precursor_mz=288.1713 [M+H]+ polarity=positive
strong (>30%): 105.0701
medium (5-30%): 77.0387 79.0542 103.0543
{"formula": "C16H21N3O2", "fragments": "105.0701 C8H9+; 103.0543 C8H7+; 79.0542 C6H7+; 77.0387 C6H5+", "diagnostic_ions": "77.0387 = phenyl", "groups": "amide; tertiary amine; benzene ring", "name": "N-(3-methyl-1,2-oxazol-5-yl)-2-{methyl[(4-methylphenyl)methyl]amino}propanamide", "smiles": "Cc1ccc(CN(C)C(C)C(=O)Nc2cc(C)no2)cc1", "instrument": "Bruker timsTOF Pro 2", "collision_energy": "40 eV", "ccs": "171.6"}
